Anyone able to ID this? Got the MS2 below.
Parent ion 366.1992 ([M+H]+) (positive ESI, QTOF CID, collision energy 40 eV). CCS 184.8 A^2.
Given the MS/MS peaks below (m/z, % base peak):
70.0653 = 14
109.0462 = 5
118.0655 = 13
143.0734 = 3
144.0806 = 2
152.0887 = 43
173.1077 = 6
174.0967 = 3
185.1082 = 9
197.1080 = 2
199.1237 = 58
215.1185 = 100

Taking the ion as [M+H]+, the neutral mass is 366.1992 - 1.0073 = 365.1919 Da.
44 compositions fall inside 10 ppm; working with C19H25F2N3O2 (+1.2 ppm; RDBE 8).
How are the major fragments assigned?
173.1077 C11H13N2+, loss of C8H13F2NO2
152.0887 C6H12F2NO+, loss of C13H14N2O
109.0462 C4H7F2O+, loss of C15H19N3O
70.0653 C4H8N+, loss of C15H18F2N2O2
Proposed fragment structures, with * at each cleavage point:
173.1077 *c1c(C)nn(-c2ccccc2)c1C
152.0887 *CCN(*)CCOCC(F)F
109.0462 *CCOCC(F)F
It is 4-[2-(2,2-difluoroethoxy)ethyl]-3-(3,5-dimethyl-1-phenyl-1H-pyrazol-4-yl)morpholine, C19H25F2N3O2; SMILES string Cc1nn(-c2ccccc2)c(C)c1C1COCCN1CCOCC(F)F.
Alternative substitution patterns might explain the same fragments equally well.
